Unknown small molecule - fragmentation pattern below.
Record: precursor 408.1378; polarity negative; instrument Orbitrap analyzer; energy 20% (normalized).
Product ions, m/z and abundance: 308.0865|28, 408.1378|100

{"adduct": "[M-H]-", "fragments": "308.0865 C17H14N3OS-", "neutral_losses": "C5H8O2 (a Boc group, as isobutene + CO2) to 308.0865", "formula": "C22H23N3O3S", "smiles": "CC(C)(C)OC(=O)N1CCc2cccc(C(=O)Nc3nc4ccccc4s3)c2C1"}
